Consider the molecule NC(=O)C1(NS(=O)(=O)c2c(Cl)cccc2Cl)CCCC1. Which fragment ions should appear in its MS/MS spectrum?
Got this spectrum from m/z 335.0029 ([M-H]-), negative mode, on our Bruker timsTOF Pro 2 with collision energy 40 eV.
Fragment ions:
major [30-100%]: [189.034 [C6H9N2O3S-] / 171.024 [C6H7N2O2S-]]
moderate [5-30%]: [161.038 / 107.062 [C6H7N2-] / 78.973 [HNO2S-] / 77.966 [NO2S-] / 63.963 [O2S-]]
minor [0-5%]: [217.055 / 162.023 [C5H8NO3S-] / 151.004 / 79.982 [H2NO2S-]]
